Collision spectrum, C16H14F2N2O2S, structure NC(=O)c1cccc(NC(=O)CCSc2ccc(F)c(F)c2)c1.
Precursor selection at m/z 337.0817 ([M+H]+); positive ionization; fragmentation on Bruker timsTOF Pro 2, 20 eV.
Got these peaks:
[94.0652,9%] (C6H8N+)
[137.0714,100%] (C7H9N2O+)
[173.0236,14%] (C8H7F2S+)
[320.0579,2%] (C16H12F2NO2S+)
Ion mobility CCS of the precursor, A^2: 167.7
